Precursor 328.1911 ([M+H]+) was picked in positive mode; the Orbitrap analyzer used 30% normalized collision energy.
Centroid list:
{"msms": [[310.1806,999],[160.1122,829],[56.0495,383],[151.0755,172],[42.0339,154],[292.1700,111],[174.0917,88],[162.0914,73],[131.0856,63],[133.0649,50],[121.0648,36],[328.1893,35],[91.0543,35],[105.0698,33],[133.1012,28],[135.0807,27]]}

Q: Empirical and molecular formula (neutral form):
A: C20H25NO3
Q: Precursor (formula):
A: C20H26NO3+
Q: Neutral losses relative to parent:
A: H2O (water) to 310.1806
Q: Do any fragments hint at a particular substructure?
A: 91.0543 = benzyl/tropylium
Q: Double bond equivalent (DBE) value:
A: 9
Q: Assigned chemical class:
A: Organoheterocyclic compounds > Piperidines > Phenylpiperidines
Q: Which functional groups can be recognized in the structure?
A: phenol; alcohol; tertiary amine; benzene ring; piperidine
Q: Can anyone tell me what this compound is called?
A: Traxoprodil
Q: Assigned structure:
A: CC(C(O)c1ccc(O)cc1)N1CCC(O)(c2ccccc2)CC1
